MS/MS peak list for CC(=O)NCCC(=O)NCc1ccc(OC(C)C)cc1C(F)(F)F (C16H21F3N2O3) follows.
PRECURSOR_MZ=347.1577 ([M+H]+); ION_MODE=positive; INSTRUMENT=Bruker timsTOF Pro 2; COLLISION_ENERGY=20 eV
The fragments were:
114.0556 126
175.0371 999
217.0845 617
305.1482 28
347.1592 73
Ion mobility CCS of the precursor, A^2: 185.1
